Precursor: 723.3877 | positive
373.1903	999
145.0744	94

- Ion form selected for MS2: [2M+Na]+
- Give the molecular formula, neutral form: C22H26N2O2
- Assign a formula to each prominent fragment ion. 145.0744 C7H10N2Na+
- Which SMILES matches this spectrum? CC(C)c1ccc2c(c1)C1(CCO2)CC1C(=O)N(C)Cc1ccccn1
- MS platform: Bruker timsTOF Pro 2
- Which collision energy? stepped 20/40/60 eV
- CCS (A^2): 282.8
